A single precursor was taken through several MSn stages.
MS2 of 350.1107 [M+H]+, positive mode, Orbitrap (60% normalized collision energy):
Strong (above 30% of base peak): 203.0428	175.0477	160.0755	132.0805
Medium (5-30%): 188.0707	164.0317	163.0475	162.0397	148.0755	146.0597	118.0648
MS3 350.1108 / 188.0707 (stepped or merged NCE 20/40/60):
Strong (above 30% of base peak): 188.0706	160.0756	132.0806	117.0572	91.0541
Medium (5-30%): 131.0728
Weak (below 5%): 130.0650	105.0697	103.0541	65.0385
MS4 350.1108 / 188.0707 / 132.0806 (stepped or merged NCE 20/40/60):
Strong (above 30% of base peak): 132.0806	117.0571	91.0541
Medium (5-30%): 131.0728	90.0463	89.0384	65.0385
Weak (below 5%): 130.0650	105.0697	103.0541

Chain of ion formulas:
C17H15F3N3O2+, minus C6H5F3N2 gives C11H10NO2+, minus C2O2 gives C9H10N+
{"formula": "C17H14F3N3O2", "smiles": "Cn1ccc2c(OCC(=O)Nc3ccc(C(F)(F)F)cn3)cccc21", "name": "EiM08-38356"}
